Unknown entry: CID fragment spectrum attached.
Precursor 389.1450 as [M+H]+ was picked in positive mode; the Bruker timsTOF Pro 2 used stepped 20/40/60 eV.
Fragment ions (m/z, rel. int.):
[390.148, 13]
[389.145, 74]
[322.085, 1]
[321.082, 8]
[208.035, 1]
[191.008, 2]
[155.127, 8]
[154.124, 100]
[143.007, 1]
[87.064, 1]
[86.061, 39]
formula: C18H23ClF2N2O3
rdbe: 7
groups: amide, tertiary amine, benzene ring, morpholine, aryl chloride
smiles: O=C(NCc1cc(Cl)ccc1OC(F)F)C1COCCN1C1CCCC1
